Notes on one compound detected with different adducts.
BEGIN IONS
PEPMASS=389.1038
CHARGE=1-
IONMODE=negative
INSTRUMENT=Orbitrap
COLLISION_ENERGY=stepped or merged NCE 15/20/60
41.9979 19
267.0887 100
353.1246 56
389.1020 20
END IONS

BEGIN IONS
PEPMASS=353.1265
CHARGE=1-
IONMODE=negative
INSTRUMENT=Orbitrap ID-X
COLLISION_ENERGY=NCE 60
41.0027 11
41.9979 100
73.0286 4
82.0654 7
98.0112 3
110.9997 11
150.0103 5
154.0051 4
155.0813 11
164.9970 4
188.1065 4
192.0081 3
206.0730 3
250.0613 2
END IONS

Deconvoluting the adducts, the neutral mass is 354.1344 from 389.1038 as [M+Cl]-, 354.1338 from 353.1265 as [M-H]-.
1. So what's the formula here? C17H23ClN2O4
2. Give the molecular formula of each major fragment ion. from the [M+Cl]- precursor, 41.9979 CNO-
3. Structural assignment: COC(=O)CCNC(=O)C(CC(C)C)NC(=O)c1ccc(Cl)cc1
